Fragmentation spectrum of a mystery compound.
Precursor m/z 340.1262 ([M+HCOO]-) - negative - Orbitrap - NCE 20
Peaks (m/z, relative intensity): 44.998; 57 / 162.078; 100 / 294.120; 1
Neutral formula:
C12H17N5O4
Based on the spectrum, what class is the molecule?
Purine nucleosides
What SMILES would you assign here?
CN(C)c1ncnc2c1ncn2C1OC(CO)C(O)C1O
Which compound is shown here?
N6,N6-Dimethyladenosine
